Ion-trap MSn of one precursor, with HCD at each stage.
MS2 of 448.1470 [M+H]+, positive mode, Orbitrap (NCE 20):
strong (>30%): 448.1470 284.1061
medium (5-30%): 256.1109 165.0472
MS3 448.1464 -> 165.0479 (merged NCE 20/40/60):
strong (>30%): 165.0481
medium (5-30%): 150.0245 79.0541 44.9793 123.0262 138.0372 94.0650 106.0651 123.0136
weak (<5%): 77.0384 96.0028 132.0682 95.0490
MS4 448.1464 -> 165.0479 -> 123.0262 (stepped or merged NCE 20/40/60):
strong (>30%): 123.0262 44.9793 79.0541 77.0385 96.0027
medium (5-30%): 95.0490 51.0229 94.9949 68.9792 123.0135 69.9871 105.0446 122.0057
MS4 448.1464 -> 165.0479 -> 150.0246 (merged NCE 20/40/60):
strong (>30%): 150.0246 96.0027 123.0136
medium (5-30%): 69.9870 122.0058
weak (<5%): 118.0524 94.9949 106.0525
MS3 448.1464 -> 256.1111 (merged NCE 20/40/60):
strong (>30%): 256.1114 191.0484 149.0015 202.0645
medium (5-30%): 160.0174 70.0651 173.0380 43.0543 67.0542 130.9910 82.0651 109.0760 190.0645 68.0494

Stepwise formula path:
C20H26N5O3S2+ -(C12H17N3O3S)-> C8H9N2S+ -(CH2N2)-> C7H7S+
C20H26N5O3S2+ -(C12H17N3O3S)-> C8H9N2S+ -(CH3)-> C7H6N2S+
C20H26N5O3S2+ -(C9H8N2OS)-> C11H18N3O2S+
{"formula": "C20H25N5O3S2", "name": "N-(6-METHYL-1,3-BENZOTHIAZOL-2-YL)-1-{[1-(PROPAN-2-YL)-1H-IMIDAZOL-4-YL]SULFONYL}PIPERIDINE-4-CARBOXAMIDE", "smiles": "Cc1ccc2nc(NC(=O)C3CCN(S(=O)(=O)c4cn(C(C)C)cn4)CC3)sc2c1"}
